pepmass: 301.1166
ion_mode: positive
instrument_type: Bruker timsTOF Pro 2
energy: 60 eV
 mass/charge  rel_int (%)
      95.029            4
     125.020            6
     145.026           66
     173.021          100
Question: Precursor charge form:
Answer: [M+H]+
Question: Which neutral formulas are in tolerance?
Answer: C14H15F3N2O2 (+2.5 ppm), C12H26ClO2PS (+4.5 ppm), C12H20N4OS2 (+4.9 ppm); 41 CHNOPSFCl formulas within 10 ppm
Question: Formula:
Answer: C14H15F3N2O2
Question: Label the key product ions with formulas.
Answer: 173.021 C8H4F3O+, 145.026 C7H4F3+, 125.020 C7H3F2+
Question: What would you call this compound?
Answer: 4-[3-(difluoromethyl)-2-fluorobenzoyl]-3-methyl-1,4-diazepan-2-one
Question: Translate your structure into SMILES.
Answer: C1CCNC(=O)C(C)N1C(=O)c1cccc(C(F)F)c1F
